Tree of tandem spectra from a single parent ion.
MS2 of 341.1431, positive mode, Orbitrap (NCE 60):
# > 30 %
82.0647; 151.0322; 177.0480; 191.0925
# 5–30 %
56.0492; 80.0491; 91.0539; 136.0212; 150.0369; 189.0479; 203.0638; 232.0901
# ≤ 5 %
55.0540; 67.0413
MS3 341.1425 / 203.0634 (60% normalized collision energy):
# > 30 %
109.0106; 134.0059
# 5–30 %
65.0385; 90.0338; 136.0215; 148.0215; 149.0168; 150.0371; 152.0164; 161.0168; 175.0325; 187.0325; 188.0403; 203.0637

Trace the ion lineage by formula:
C18H21N4OS+, minus C7H10N2O gives C11H11N2S+
Adduct:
[M+H]+
Which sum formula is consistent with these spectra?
C18H20N4OS
Annotation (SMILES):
N1(Cc2cc(C3CC3)on2)CCN(c2nc3ccccc3s2)CC1
